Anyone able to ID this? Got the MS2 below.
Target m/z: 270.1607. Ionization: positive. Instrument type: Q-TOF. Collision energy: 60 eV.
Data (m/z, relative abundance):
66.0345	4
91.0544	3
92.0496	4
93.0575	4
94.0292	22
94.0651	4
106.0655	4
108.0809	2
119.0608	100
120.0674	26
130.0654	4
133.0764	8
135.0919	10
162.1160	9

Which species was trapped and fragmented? [M+H]+. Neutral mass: 269.1528. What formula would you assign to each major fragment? 162.1160 C10H14N2+, 135.0919 C8H11N2+, 133.0764 C8H9N2+, 119.0608 C7H7N2+, 106.0655 C7H8N+, 94.0292 C5H4NO+, 93.0575 C6H7N+, 66.0345 C4H4N+. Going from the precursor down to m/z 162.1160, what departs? C6H6NO. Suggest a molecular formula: C16H19N3O. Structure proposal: O=C(c1ccc[nH]1)N1CC(C)CN(C)c2ccccc21.
